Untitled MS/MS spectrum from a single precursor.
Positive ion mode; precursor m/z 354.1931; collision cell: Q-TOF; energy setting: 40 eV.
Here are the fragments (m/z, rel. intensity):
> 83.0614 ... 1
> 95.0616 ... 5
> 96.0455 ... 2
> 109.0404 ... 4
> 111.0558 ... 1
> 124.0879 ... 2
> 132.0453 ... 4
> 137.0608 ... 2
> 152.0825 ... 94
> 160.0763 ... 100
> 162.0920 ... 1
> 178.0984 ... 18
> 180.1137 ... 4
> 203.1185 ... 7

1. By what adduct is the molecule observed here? [M+H]+
2. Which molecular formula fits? C19H23N5O2
3. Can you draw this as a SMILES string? COc1ccnc(N2CCN(CCCc3nc4ccccc4o3)CC2)n1
